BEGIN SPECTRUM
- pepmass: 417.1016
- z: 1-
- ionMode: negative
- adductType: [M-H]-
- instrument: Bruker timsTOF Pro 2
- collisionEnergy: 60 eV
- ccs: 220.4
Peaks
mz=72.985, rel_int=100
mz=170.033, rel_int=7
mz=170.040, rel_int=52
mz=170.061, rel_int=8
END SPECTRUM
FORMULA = C17H18F4N4O2S
SMILES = CC(C)(NC(=O)Nc1nnc(C2CCCO2)s1)c1ccc(F)c(C(F)(F)F)c1
